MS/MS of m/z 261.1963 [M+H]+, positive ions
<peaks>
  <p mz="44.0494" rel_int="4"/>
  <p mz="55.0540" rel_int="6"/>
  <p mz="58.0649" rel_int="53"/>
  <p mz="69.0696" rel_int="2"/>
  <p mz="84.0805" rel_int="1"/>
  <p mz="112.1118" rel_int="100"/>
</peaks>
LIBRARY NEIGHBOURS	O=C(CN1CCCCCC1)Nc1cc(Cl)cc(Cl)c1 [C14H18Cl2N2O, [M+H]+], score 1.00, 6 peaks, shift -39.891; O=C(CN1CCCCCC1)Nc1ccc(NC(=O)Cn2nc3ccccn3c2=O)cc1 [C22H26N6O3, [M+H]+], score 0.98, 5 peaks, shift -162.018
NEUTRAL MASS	260.1889
FORMULA	C16H24N2O
PRECURSOR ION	C16H25N2O+
GROUPS	amide; tertiary amine; benzene ring
SMILES	Cc1cccc(C)c1NC(=O)CN1CCCCCC1
NAME	Pincainide
INSTRUMENT	Orbitrap ID-X
COLLISION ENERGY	NCE 60
